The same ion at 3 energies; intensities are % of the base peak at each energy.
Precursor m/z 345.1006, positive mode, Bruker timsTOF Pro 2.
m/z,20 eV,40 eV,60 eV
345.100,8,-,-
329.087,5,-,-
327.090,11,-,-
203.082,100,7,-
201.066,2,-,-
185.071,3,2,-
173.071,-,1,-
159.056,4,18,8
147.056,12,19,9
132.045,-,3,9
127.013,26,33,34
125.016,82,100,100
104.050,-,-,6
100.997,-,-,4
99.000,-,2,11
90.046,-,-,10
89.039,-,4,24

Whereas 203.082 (C11H11N2O2+) is the most intense fragment under gentle conditions, 125.016 (C7H6Cl+) prevails under harsh ones.
1. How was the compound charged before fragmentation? [M+H]+
2. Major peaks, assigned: 327.090 C18H16ClN2O2+, 203.082 C11H11N2O2+, 159.056 C9H7N2O+, 147.056 C8H7N2O+, 125.016 C7H6Cl+, 89.039 C7H5+
3. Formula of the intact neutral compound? C18H17ClN2O3
4. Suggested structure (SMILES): O=c1c2ccccc2cnn1CC(O)COCc1ccccc1Cl
